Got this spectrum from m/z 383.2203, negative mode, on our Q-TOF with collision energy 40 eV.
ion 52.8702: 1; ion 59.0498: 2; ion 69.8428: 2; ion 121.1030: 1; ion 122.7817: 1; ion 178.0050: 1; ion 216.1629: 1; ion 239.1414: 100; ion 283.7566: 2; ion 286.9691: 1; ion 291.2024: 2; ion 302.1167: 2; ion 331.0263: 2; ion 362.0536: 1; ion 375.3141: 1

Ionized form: [M+HCOO]-. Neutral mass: 338.2206. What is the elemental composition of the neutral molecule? C18H30N2O4. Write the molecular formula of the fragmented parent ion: C19H31N2O6-. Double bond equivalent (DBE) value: 5. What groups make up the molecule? amide; alcohol; piperidine. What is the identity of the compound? (2R,3S)-2-{1-[2-(1-hydroxycyclohexyl)acetyl]piperidin-4-yl}oxolane-3-carboxamide. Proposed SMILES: NC(=O)C1CCOC1C1CCN(C(=O)CC2(O)CCCCC2)CC1.
